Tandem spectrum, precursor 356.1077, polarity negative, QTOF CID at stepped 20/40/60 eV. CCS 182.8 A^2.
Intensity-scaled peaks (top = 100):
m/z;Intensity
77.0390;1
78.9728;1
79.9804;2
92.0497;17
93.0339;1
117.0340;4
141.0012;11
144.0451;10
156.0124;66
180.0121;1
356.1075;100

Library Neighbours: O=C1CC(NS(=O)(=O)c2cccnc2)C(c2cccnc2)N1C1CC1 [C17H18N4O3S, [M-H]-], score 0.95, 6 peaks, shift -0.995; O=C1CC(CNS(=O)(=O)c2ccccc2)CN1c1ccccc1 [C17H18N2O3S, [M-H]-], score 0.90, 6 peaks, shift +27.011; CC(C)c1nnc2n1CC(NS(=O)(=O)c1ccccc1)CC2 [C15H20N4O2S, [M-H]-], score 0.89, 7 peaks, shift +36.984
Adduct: [M-H]-
Neutral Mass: 357.1147
Candidate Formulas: C9H21FN7O3PS (+0.4 ppm), C18H19N3O3S (+0.7 ppm), C12H21ClF5NO3 (+5.5 ppm), C10H18ClF2N7O3 (+6.2 ppm); 83 CHNOPSFCl formulas within 10 ppm
Formula: C18H19N3O3S
Smiles: O=C1CC(NS(=O)(=O)c2ccccc2)C(c2cccnc2)N1C1CC1
Name: N-[(2S,3R)-1-cyclopropyl-5-oxo-2-(pyridin-3-yl)pyrrolidin-3-yl]benzenesulfonamide
